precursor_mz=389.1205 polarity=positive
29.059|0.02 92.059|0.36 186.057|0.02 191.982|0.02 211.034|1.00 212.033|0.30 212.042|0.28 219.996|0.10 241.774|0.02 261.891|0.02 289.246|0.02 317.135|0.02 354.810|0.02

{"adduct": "[M+H]+", "formula": "C19H21ClN4OS", "precursor_ion": "C19H22ClN4OS+", "smiles": "CNC(=O)C1CCN(Cc2c(-c3ccc(Cl)cc3)nc3sccn23)CC1", "instrument": "Bruker timsTOF Pro 2", "collision_energy": "60 eV", "ccs": "254.8"}
